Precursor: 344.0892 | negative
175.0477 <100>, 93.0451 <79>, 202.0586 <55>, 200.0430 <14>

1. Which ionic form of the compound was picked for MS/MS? [M+Cl]-
2. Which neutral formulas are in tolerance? C16H20FNO2S (-0.3 ppm), C14H14F3N5 (-1.1 ppm), C11H15N7O4 (+4.0 ppm), C15H19NO6 (-4.7 ppm); 15 CHNOPSFCl formulas within 5 ppm
3. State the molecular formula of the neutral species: C14H14F3N5
4. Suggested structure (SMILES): Cc1nc(NC2CN(c3ccccn3)C2)cc(C(F)(F)F)n1
5. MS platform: Orbitrap ID-X
6. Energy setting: 60% (normalized)
